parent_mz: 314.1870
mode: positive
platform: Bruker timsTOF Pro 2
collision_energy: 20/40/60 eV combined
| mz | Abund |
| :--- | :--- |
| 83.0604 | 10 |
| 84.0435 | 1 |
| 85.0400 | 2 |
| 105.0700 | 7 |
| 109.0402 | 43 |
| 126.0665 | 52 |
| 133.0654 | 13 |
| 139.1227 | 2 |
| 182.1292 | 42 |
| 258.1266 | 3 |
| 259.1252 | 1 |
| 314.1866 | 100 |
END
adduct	[M+H]+
neutral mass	313.1790
precursor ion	C18H24N3O2+
fragments	182.1292 C9H16N3O+, 133.0654 C9H9O+, 126.0665 C5H8N3O+, 109.0402 C5H5N2O+, 83.0604 C4H7N2+
formula	C18H23N3O2
rdbe	9
groups	amide; benzene ring; pyrazole
smiles	Cc1ccc2c(c1)C(NC(=O)c1cnn(CC(C)C)c1C)CO2
